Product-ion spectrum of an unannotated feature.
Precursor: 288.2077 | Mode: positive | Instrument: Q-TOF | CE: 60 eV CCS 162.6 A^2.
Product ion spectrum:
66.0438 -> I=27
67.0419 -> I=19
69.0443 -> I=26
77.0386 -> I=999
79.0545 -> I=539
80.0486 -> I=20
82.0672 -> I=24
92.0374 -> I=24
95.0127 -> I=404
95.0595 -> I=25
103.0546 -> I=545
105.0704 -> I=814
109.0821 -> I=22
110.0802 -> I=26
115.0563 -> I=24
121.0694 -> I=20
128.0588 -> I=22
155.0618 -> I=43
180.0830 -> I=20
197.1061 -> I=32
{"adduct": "[M+H]+", "formula": "C17H25N3O", "smiles": "C(OC)c1cccc(CNCc2c[nH]nc2C(C)(C)C)c1", "name": "[(3-tert-butyl-1H-pyrazol-4-yl)methyl]({[3-(methoxymethyl)phenyl]methyl})amine"}
